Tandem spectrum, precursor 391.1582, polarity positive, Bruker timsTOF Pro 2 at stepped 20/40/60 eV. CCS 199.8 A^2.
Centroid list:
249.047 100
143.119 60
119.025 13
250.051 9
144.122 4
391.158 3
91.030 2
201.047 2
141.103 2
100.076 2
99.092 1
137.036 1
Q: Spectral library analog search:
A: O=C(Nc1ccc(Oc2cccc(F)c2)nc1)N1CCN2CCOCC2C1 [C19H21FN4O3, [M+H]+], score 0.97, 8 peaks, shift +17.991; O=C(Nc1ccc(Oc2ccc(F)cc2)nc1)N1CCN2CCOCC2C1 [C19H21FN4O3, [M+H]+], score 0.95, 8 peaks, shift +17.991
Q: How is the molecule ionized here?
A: [M+H]+
Q: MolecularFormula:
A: C19H20F2N4O3
Q: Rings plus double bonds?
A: 11
Q: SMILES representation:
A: O=C(Nc1ccc(Oc2cccc(F)c2F)nc1)N1CCN2CCOCC2C1
